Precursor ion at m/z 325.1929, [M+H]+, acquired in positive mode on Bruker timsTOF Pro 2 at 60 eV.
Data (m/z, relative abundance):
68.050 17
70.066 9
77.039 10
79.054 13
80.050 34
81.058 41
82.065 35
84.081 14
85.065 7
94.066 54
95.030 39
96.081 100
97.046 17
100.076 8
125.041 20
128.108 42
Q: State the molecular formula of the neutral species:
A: C17H25FN2O3
Q: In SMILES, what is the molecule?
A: c1(F)ccc(OCCC(=O)N(C)CC2CC(OC)CN2C)cc1
